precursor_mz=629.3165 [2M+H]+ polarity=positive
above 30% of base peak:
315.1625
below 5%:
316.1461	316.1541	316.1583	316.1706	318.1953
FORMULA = C17H19FN4O
INSTRUMENT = Bruker timsTOF Pro 2
COLLISION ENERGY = 20 eV
CCS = 242.0
